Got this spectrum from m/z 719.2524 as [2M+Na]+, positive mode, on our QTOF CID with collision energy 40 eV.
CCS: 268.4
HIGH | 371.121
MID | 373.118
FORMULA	C18H21FN2O2S
